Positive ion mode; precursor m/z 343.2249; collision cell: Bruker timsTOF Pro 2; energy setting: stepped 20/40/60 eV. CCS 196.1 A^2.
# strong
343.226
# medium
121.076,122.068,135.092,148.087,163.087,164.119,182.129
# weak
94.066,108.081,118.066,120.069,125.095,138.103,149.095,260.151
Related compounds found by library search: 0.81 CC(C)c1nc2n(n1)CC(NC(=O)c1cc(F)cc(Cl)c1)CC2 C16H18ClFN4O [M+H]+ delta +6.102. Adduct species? [M+H]+. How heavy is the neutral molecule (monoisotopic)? 342.2168. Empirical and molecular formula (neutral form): C18H26N6O. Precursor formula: C18H27N6O+. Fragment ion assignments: 164.119 C9H14N3+; 163.087 C9H11N2O+; 148.087 C8H10N3+. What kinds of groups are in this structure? amide, pyrimidine. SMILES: C(C)(C)c1nnc2n1CC(NC(=O)c1cnc(C(C)(C)C)nc1)CC2.
